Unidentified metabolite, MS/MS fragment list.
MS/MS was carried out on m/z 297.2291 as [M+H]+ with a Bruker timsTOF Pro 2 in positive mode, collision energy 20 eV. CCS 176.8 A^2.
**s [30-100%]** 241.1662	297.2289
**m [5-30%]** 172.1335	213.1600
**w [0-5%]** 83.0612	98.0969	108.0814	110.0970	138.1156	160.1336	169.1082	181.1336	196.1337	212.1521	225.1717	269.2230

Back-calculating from [M+H]+, 297.2291 - 1.0073 yields a neutral mass of 296.2218 Da.
My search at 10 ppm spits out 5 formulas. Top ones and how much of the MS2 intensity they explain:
C8H28N10S -0.3 ppm, 5%
C12H29FN4O3 -1.8 ppm, 4%
C15H28N4O2 +2.0 ppm, 98%
C8H25FN10O +7.2 ppm, 3%
A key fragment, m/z 172.1335, matches C9H18NO2+ derived from C15H28N4O2 and has no counterpart in C8H28N10S.
Final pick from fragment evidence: C15H28N4O2, at +2.0 ppm, RDBE 4.
Identify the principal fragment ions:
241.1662 C11H21N4O2+, loss of butene (C4H8)
172.1335 C9H18NO2+, loss of C6H11N3
169.1082 C7H13N4O+, loss of C8H16O
160.1336 C8H18NO2+, loss of C7H11N3
110.0970 C7H12N+, loss of C8H17N3O2
Suggested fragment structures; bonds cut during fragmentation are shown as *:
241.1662 *n1cc(CN2CC(COC)OC(C)(C)C2)nn1
172.1335 *CN1CC(COC)OC(C)(C)C1
160.1336 *N1CC(COC)OC(C)(C)C1
It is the C15H28N4O2 compound drawn as COCC1CN(Cc2cn(C(C)(C)C)nn2)CC(C)(C)O1.
